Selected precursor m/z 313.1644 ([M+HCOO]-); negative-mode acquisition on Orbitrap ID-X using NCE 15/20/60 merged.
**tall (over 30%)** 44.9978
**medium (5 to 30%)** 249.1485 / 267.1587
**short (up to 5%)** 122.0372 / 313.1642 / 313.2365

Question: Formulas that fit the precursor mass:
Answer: C16H25FS (+0.4 ppm), C8H21FN6O3 (+1.0 ppm), C10H25ClN4O2 (-1.5 ppm), C13H26F2OS (-3.9 ppm), C15H24O4 (-4.7 ppm); 7 CHNOPSFCl formulas within 5 ppm
Question: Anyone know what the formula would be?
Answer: C15H24O4
Question: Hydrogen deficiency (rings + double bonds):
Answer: 4
Question: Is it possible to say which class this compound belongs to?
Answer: Organoheterocyclic compounds / Oxepanes
Question: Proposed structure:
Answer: C=C(C)C1CC(O)C(C)C12CC(O)C1(C)OC1C2O
